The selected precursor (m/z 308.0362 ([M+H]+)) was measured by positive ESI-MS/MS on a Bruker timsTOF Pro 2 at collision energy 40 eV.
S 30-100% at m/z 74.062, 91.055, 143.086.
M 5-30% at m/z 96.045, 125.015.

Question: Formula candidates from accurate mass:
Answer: C10H12ClFN3O3P (+0.1 ppm), C11H14ClNO5S (+2.6 ppm), C13H11ClN3O2P (+3.9 ppm), C13H5N7OS (+4.2 ppm), C10H3F2N7O3 (+7.8 ppm); 69 CHNOPSFCl formulas within 10 ppm
Question: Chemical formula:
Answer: C11H14ClNO5S
Question: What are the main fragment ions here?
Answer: 125.015 C7H6Cl+, 91.055 C7H7+, 74.062 C3H8NO+
Question: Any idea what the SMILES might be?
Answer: COCC(NS(=O)(=O)c1ccc(Cl)c(C)c1)C(=O)O
